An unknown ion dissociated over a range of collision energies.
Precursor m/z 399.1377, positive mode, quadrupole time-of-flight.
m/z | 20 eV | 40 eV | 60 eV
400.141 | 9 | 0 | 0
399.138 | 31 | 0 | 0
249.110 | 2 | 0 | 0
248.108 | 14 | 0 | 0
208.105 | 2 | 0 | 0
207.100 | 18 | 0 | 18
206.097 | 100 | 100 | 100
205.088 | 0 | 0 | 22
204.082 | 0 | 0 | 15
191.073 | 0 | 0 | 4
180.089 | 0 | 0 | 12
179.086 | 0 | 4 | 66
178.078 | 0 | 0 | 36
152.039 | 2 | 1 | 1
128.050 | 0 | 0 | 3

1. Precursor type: [M+H]+
2. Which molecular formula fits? C21H22N2O4S
3. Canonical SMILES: O=C(CCc1c(-c2ccccc2)[nH]c2ccccc12)NC1CS(=O)(=O)CC1O
